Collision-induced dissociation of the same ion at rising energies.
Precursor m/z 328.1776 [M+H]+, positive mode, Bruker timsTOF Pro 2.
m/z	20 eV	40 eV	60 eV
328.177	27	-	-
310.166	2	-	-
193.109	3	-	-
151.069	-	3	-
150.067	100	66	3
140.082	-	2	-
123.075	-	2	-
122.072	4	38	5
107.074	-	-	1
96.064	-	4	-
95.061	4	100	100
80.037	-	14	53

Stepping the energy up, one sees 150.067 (C7H8N3O+) lose its lead to 95.061 (C5H7N2+).
Question: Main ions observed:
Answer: 150.067 C7H8N3O+, 122.072 C6H8N3+, 95.061 C5H7N2+, 80.037 C4H4N2+
Question: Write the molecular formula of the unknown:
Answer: C17H21N5O2
Question: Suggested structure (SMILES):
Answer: CN(C)c1cnc(C(=O)N2CCN(c3cccc(O)c3)CC2)cn1
